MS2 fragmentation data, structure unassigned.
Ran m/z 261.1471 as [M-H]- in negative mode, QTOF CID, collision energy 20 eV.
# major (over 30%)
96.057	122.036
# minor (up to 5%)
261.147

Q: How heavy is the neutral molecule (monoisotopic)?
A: 262.1542
Q: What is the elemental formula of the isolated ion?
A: C12H17N6O-
Q: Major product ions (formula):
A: 122.036 C5H4N3O-, 96.057 C4H6N3-
Q: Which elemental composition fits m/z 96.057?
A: C4H6N3-
Q: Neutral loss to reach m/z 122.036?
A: C7H13N3
Q: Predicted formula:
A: C12H18N6O
Q: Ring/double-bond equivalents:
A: 7
Q: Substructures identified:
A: urea; pyrazole
Q: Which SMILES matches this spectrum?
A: Cc1cc(NC(=O)Nc2cnn(C(C)(C)C)c2)[nH]n1
